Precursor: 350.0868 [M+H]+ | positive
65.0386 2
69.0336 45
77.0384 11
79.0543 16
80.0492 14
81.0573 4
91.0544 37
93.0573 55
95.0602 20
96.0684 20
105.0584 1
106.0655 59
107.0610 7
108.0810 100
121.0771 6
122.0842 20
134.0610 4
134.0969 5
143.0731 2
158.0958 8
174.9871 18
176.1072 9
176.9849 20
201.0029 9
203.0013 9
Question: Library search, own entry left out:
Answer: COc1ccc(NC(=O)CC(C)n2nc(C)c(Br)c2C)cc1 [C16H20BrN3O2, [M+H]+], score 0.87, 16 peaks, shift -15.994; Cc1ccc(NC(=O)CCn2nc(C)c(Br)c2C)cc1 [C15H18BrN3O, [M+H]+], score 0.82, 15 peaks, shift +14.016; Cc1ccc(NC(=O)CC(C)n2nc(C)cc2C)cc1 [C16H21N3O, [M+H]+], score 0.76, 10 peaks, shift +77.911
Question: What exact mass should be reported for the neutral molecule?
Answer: 349.0790
Question: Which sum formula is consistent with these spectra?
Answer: C16H20BrN3O
Question: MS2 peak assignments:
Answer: 108.0810 C7H10N+, 106.0655 C7H8N+, 93.0573 C6H7N+, 91.0544 C7H7+, 69.0336 C4H5O+
Question: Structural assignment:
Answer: Cc1ccc(NC(=O)CC(C)n2nc(C)c(Br)c2C)cc1
Question: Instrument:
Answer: Bruker timsTOF Pro 2
Question: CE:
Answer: 60 eV
Question: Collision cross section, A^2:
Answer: 178.7
